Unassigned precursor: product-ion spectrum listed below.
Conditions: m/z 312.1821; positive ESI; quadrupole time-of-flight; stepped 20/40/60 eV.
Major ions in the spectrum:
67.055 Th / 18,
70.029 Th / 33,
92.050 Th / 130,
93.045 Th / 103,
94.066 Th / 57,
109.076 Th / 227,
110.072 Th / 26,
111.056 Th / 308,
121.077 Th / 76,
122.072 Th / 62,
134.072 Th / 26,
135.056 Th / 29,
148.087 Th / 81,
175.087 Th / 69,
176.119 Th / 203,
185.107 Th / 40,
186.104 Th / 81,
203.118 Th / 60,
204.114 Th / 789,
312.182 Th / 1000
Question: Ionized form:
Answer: [M+H]+
Question: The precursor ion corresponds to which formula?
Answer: C17H22N5O+
Question: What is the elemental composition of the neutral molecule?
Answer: C17H21N5O
Question: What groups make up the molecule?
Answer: amide; aniline nitrogen; pyridine; piperidine; pyrimidine
Question: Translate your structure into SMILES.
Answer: Cc1cccc(NC(=O)C2CCCN(c3ccnc(C)n3)C2)n1
Question: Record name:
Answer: N-(6-methylpyridin-2-yl)-1-(2-methylpyrimidin-4-yl)piperidine-3-carboxamide
